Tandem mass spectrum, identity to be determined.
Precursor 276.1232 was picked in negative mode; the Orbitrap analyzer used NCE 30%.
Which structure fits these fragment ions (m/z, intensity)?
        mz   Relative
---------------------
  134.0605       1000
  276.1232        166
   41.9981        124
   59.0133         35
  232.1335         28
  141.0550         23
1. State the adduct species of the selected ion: [M-H]-
2. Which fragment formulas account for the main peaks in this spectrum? 134.0605 C8H8NO-, 59.0133 C2H3O2-, 41.9981 CNO-
3. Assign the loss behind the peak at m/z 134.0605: C7H10O3
4. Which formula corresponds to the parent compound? C15H19NO4
5. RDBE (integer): 7
6. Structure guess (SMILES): Cc1ccc(C(=O)NC2(CC(=O)O)CCOCC2)cc1
